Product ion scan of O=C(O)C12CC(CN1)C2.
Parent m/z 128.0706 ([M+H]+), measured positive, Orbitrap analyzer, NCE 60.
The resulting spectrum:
Moderate [5-30%]: [41.038 / 82.065 / 67.054 / 42.034 / 80.049 / 55.018 / 43.042]
Major [above 30% of base peak]: [56.049 / 67.041 / 53.038 / 65.038 / 55.054]
